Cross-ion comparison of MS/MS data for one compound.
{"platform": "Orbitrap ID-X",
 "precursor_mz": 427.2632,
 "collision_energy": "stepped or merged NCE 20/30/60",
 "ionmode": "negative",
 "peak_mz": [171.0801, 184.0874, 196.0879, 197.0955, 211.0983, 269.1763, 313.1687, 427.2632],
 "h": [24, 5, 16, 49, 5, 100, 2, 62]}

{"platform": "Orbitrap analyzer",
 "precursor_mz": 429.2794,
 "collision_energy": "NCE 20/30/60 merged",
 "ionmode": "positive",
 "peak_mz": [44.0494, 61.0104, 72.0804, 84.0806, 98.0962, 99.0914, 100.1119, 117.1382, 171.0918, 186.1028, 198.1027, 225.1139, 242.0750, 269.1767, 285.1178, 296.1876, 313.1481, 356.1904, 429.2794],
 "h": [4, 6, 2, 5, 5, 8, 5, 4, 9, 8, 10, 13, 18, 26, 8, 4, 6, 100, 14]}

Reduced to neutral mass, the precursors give 428.2705 from 427.2632 as [M-H]-, 428.2721 from 429.2794 as [M+H]+.
formula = C23H36N6S
fragments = from the [M-H]- precursor, 269.1763 C16H21N4-, 197.0955 C12H11N3-, 196.0879 C12H10N3-, 184.0874 C11H10N3-, 171.0801 C10H9N3-
class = Piperazines
name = D-I03
smiles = CCN(CC)CCNC(=S)Nc1ccc2nc(N3CCN(CC)CC3)cc(C)c2c1
